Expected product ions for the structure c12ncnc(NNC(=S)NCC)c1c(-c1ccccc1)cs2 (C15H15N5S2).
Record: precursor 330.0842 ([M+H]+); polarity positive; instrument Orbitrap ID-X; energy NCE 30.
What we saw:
- dominant [over 30%]: 285.026 243.070 226.043
- intermediate [5 to 30%]: 330.084 313.058 228.059 227.051
